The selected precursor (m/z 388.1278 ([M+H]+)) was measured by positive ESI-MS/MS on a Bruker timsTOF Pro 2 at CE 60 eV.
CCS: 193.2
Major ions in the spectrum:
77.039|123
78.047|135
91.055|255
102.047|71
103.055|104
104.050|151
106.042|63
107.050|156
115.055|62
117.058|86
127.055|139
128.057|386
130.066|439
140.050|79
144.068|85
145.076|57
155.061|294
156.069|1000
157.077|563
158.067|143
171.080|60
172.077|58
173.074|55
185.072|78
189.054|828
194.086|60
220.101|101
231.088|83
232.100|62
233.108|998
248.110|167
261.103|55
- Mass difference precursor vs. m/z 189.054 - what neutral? C11H9N3O
- Neutral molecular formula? C20H16F3N3O2
- Equivalents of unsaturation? 13
- Which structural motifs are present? amide, benzene ring, trifluoromethyl
- SMILES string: O=C(NCc1cccc(OCC(F)(F)F)c1)c1cnnc(-c2ccccc2)c1
